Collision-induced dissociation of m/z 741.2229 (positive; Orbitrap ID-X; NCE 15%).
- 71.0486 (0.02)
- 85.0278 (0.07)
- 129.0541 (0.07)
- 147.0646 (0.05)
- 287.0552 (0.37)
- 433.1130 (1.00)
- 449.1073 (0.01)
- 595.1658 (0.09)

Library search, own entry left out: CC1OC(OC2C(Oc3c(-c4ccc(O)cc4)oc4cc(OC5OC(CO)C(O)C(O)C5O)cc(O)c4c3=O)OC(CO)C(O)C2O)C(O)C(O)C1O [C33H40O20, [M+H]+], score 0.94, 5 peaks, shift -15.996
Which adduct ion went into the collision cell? [M+H]+
Calculate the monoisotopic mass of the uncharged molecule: 740.2164
State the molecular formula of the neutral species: C33H40O19
Anyone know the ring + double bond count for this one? 14
Which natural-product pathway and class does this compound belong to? Shikimates and Phenylpropanoids > Flavonoids > Flavonols
Can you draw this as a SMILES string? CC1OC(OCC2OC(Oc3c(-c4ccc(O)cc4)oc4cc(OC5OC(C)C(O)C(O)C5O)cc(O)c4c3=O)C(O)C(O)C2O)C(O)C(O)C1O
Name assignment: Robinin
